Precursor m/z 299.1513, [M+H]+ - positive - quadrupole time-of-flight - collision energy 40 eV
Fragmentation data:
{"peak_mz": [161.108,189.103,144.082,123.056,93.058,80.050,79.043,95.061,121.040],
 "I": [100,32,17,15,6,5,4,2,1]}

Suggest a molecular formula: C16H18N4O2. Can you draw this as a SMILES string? O=C(NC1(c2noc(C3CC3)n2)CCCC1)c1ccncc1.
